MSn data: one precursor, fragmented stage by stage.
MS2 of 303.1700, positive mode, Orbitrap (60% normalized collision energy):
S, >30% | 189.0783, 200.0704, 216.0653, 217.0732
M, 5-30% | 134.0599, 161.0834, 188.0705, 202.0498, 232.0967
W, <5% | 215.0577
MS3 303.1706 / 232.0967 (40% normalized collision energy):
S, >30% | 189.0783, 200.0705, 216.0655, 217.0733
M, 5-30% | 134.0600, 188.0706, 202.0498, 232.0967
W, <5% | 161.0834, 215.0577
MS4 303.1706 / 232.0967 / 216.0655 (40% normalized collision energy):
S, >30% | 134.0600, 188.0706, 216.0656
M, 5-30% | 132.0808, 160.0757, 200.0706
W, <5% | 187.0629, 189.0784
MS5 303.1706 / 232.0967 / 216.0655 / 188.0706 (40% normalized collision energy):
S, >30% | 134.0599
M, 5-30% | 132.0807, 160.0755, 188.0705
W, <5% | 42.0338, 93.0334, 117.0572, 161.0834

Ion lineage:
C17H23N2O3+, minus C4H9N gives C13H14NO3+, minus CH4 gives C12H10NO3+, minus CO gives C11H10NO2+
Note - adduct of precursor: [M+H]+
Molecular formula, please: C17H22N2O3
Identify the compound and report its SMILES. COc1ccc(OC)c2c(=O)c(CN3CCCC3)c(C)[nH]c12
Name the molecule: 5,8-dimethoxy-2-methyl-3-(1-pyrrolidinylmethyl)-4-quinolinol
